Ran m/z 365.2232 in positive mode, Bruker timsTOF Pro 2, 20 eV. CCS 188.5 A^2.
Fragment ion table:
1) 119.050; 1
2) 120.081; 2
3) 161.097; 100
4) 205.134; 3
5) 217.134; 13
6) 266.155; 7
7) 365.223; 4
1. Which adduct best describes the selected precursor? [M+H]+
2. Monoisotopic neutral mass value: 364.2151
3. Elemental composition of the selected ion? C23H29N2O2+
4. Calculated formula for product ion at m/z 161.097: C11H13O+
5. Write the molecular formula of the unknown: C23H28N2O2
6. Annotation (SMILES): c12c(CNc3cccc(CN4CCCCC4=O)c3)cccc1CC(C)(C)O2
